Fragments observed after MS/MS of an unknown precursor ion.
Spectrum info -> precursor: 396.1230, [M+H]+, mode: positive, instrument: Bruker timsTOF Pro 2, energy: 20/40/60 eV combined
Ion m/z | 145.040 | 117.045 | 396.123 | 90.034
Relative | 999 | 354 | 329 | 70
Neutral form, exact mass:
395.1149
Assigned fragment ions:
145.040 C8H5N2O+, 117.045 C7H5N2+
Top-ranked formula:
C20H18ClN5O2
What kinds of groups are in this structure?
amide, benzene ring, pyridine, imidazole, pyrimidine, aryl chloride
Please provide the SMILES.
CCCN(Cc1nc2cc(Cl)ccc2c(=O)[nH]1)C(=O)c1ccn2ccnc2c1
